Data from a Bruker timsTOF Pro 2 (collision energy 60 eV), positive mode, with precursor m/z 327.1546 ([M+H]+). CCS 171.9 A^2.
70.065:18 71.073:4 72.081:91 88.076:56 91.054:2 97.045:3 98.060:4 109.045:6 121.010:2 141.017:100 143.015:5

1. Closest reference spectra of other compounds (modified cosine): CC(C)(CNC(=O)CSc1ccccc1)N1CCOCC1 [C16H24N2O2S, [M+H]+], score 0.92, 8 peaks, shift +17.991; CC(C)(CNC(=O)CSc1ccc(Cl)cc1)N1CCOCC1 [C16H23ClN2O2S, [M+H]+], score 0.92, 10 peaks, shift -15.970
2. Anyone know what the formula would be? C16H23FN2O2S
3. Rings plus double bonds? 6
4. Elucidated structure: CC(C)(CNC(=O)CSc1ccc(F)cc1)N1CCOCC1
